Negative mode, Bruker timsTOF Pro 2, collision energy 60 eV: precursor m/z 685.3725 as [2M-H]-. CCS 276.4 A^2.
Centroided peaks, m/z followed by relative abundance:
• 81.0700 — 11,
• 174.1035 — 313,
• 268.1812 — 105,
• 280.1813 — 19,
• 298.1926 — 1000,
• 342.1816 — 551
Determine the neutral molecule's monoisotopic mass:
343.1896
Suggest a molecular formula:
C19H25N3O3
Resolved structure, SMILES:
C1(C2CN(c3cc(C4CC4)nc(C4CC4)n3)CC2C(=O)O)CCOC1
